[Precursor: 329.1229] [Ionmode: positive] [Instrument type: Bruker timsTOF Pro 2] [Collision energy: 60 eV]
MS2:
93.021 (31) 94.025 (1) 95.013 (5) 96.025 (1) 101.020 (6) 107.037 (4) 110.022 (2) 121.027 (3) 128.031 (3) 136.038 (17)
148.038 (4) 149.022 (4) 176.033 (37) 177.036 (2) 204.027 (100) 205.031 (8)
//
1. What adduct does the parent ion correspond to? [M+H]+
2. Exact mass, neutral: 328.1147
3. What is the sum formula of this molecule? C14H15F3N4O2
4. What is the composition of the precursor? C14H16F3N4O2+
5. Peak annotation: 204.027 C8H5F3NO2+, 176.033 C7H5F3NO+, 148.038 C6H5F3N+, 101.020 C2H4F3O+
6. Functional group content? amide, pyridine, imidazole, trifluoromethyl
7. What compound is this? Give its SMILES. O=C(NCCCn1ccnc1)c1ccc(OCC(F)(F)F)nc1
